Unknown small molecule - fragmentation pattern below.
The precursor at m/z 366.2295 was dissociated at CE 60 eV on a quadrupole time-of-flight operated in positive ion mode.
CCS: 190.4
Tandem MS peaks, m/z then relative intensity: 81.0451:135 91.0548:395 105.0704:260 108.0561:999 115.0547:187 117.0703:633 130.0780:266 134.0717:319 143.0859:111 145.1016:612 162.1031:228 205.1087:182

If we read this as [M+H]+, the neutral should be 366.2295 - 1.0073 = 365.2222 Da.
10 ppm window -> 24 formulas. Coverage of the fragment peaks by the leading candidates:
C18H28FN5O2 -1.3 ppm, 100%
C21H27N5O +1.8 ppm, 100%
C18H31N5OS -7.4 ppm, 100%
Result: C21H27N5O (+1.8 ppm, RDBE 11). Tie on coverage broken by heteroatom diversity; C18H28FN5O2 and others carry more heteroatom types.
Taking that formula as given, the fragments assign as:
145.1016 C11H13+, loss of C10H15N5O
134.0717 C7H8N3+, loss of C14H20N2O
117.0703 C9H9+, loss of C12H19N5O
108.0561 C5H6N3+, loss of C16H22N2O
91.0548 C7H7+, loss of C14H21N5O; benzyl/tropylium
Fragmentation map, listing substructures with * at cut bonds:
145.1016 *C1CCC(C)c2ccccc21
117.0703 *CC(C)c1ccccc1*
Best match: 3-(4-methyl-1,2,3,4-tetrahydronaphthalen-1-yl)-1-[1-(pyridazin-3-yl)piperidin-4-yl]urea (C21H27N5O), SMILES CC1CCC(NC(=O)NC2CCN(c3cccnn3)CC2)c2ccccc21
